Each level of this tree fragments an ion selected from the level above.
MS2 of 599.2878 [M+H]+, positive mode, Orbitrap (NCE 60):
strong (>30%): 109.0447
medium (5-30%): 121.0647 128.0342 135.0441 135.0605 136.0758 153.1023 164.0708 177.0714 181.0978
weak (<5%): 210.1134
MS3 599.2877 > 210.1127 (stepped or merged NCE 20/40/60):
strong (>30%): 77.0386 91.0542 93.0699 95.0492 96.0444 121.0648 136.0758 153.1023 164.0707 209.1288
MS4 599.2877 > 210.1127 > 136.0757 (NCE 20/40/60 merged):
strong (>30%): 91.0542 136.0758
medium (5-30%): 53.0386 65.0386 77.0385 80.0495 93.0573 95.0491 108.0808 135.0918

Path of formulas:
C31H40FN4O7+ -(C20H24FN3O4)-> C11H16NO3+ -(C3H6O2)-> C8H10NO+
Formula: C31H39FN4O7
Class: Organic acids and derivatives > Carboxylic acids and derivatives > Carboxylic acid derivatives
Smiles: CCOC(=O)C=CC(CC1CCNC1=O)NC(=O)C(CC(=O)C(NC(=O)c1cc(C)on1)C(C)C)Cc1ccc(F)cc1
Name: Rupintrivir
